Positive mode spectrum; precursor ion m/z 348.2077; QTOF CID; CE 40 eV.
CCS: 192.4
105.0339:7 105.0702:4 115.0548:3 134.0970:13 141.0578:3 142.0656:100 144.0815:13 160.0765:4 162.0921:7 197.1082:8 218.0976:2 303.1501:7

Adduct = [M+H]+
Candidate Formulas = C22H25N3O (+1.9 ppm), C12H23F2N9O (+3.1 ppm), C15H22FN9 (+6.3 ppm), C15H30N3O4P (+8.7 ppm); 26 CHNOPSFCl formulas within 10 ppm
Formula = C22H25N3O
Diagnostic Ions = 105.0339 = benzoyl
Rdbe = 12
Smiles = CCN(Cc1ccc(C(=O)N(C)C)cc1)Cc1ccc2ncccc2c1
